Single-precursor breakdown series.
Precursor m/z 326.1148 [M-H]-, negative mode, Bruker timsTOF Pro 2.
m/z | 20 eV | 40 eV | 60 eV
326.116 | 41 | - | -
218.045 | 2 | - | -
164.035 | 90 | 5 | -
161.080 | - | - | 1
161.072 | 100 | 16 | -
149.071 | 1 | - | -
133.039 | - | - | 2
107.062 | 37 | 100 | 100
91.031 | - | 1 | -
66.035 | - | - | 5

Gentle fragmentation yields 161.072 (C9H9N2O-) as the main ion, while stronger fragmentation makes 107.062 (C6H7N2-) the main ion.
FRAGMENTS	164.035 C8H6NO3-; 161.072 C9H9N2O-; 107.062 C6H7N2-
FORMULA	C17H17N3O4
SMILES	Cc1cccc(NC(=O)CCNC(=O)c2ccc3c(c2)OCO3)n1
